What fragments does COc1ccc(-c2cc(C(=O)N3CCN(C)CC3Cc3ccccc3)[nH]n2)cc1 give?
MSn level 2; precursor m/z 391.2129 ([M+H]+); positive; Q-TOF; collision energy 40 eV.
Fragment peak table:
98.0839 5 C5H10N2+
117.0701 9 C9H9+
146.0606 10 C9H8NO+
191.1547 12 C12H19N2+
200.0825 18 C11H10N3O+
201.0666 100 C11H9N2O2+
244.1086 39 C13H14N3O2+
258.1242 18 C14H16N3O2+
Ion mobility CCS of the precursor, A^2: 204.0
